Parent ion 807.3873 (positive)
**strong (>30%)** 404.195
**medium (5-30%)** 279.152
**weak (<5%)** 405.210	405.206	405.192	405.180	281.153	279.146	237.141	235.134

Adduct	[2M+H]+
Neutral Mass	403.1907
Formula	C21H26FN3O4
Smiles	N1CCC(CC(=O)N2CC(NC(=O)c3cc(F)ccc3OC)CC3(CC3)C2)C1=O
Instrument	Bruker timsTOF Pro 2
Collision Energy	stepped 20/40/60 eV
Ccs	261.2
